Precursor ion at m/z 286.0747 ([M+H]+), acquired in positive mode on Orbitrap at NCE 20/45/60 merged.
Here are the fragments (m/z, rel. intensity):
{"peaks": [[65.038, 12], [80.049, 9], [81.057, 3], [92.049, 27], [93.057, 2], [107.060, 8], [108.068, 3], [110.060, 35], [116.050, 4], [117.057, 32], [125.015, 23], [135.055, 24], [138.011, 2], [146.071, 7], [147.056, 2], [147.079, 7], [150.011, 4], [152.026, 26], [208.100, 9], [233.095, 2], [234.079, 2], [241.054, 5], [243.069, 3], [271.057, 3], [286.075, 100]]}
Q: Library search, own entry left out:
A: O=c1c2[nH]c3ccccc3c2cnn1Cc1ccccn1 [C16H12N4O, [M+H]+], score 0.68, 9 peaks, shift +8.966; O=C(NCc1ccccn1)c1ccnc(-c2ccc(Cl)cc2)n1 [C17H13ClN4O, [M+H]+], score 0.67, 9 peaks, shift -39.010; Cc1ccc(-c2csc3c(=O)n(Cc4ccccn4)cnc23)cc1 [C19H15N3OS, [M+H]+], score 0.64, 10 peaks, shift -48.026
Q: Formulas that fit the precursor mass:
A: C15H12ClN3O (+1.9 ppm), C12H13ClFN3O2 (-2.1 ppm), C14H12N3O2P (+2.5 ppm), C14H17Cl2NO (-4.5 ppm); 17 CHNOPSFCl formulas within 5 ppm
Q: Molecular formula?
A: C15H12ClN3O
Q: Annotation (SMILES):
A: Nc1cccc(Nc2ncc(-c3ccc(Cl)cc3)o2)c1
Q: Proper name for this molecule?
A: SIRT7 inhibitor 97491
